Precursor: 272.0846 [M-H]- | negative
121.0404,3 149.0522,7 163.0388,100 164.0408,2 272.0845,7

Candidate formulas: C8H20ClN3O3S (+1.8 ppm), C14H12FN3O2 (+1.9 ppm), C10H21Cl2NO3 (+7.4 ppm); 27 CHNOPSFCl formulas within 10 ppm
Which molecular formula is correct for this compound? C14H12FN3O2
Give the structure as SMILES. Cc1occc1-c1nnc(NCc2ccc(F)cc2)o1
Instrument: Bruker timsTOF Pro 2
CE: 20/40/60 eV combined
CCS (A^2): 166.6
